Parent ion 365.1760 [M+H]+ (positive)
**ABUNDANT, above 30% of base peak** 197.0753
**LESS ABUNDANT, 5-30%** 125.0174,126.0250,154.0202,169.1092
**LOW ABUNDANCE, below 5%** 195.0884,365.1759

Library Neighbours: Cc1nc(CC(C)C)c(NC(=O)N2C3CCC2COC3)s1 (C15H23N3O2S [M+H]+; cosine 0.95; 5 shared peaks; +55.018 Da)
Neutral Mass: 364.1681
Candidate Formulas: C16H24N6O2S (+1.6 ppm), C11H19F3N10O (-2.2 ppm), C13H26Cl2N8 (+8.2 ppm); 71 CHNOPSFCl formulas within 10 ppm
Formula: C16H24N6O2S
Precursor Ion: C16H25N6O2S+
Fragments: 197.0753 C9H13N2OS+; 169.1092 C7H13N4O+; 126.0250 C5H6N2S+; 125.0174 C5H5N2S+
Groups: urea; piperidine; thiazole
Smiles: Cc1nc(CC(C)C)c(NC(=O)N2CCC(n3cn[nH]c3=O)CC2)s1
Instrument: Bruker timsTOF Pro 2
Collision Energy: 20/40/60 eV combined
Ccs: 187.2
